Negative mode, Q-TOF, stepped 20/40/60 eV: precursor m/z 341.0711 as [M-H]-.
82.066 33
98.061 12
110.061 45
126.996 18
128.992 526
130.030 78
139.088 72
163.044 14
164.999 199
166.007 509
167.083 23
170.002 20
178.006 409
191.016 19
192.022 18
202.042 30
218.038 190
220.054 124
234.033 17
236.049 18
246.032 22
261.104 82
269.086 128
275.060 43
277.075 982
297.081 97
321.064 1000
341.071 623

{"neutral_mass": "342.0783", "formula": "C15H16ClFN2O4", "fragments": "321.064 C15H14ClN2O4-, 277.075 C14H14ClN2O2-, 178.006 C9H5ClNO-, 166.007 C8H5ClNO-, 128.992 C6H3ClF-", "smiles": "OC(=O)C1CCC(C(=O)NC)CN1C(=O)c1cc(Cl)ccc1F"}
